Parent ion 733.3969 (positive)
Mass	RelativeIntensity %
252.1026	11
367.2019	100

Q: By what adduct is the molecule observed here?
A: [2M+H]+
Q: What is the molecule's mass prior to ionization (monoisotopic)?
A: 366.1943
Q: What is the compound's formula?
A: C22H26N2O3
Q: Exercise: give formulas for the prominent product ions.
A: 367.2019 C22H27N2O3+; 252.1026 C16H14NO2+
Q: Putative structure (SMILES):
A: COCC1CCN(C(=O)c2ccc(C(=O)NCc3cccc(C)c3)cc2)C1
Q: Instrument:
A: Bruker timsTOF Pro 2
Q: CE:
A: 40 eV
Q: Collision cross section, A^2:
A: 281.4
